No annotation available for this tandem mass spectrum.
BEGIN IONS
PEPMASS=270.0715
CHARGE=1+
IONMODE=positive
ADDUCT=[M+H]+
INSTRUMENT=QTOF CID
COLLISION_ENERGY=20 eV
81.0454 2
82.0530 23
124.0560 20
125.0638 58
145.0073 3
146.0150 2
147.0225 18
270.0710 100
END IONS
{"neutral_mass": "269.0634", "precursor_ion": "C11H13FN3O2S+", "fragments": "147.0225 C4H7N2O2S+; 145.0073 C4H5N2O2S+; 124.0560 C7H7FN+; 82.0530 C4H6N2+", "formula": "C11H12FN3O2S", "rdbe": "7", "groups": "aniline nitrogen; sulfonamide; benzene ring; pyrazole; aryl fluoride", "smiles": "Cc1cc(F)ccc1NS(=O)(=O)c1cnn(C)c1", "name": "N-(4-fluoro-2-methylphenyl)-1-methyl-1H-pyrazole-4-sulfonamide"}
